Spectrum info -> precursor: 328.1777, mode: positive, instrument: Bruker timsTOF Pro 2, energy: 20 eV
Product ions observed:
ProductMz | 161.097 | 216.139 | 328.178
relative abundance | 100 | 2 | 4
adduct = [M+H]+
formula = C17H21N5O2
fragments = 161.097 C11H13O+
smiles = CC(C)(C)c1ccc(C(=O)N2CC(n3cc(C(N)=O)nn3)C2)cc1
name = 1-[1-(4-tert-butylbenzoyl)azetidin-3-yl]-1H-1,2,3-triazole-4-carboxamide
